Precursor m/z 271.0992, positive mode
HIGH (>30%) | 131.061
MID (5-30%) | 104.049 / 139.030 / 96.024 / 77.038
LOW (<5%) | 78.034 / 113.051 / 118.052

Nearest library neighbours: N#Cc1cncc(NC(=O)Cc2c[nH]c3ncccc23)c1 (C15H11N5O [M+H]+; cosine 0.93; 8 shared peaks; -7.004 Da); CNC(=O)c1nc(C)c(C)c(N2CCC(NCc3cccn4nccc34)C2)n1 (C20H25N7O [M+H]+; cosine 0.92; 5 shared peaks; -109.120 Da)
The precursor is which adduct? [M+H]+
What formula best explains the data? C14H11FN4O
What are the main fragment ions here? 139.030 C6H4FN2O+, 131.061 C8H7N2+, 113.051 C5H6FN2+, 96.024 C5H3FN+, 78.034 C5H4N+
Structural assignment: c1ccnc2[nH]cc(CC(=O)Nc3cncc(F)c3)c12
Which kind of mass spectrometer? Bruker timsTOF Pro 2
Collision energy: 60 eV
CCS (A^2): 169.3
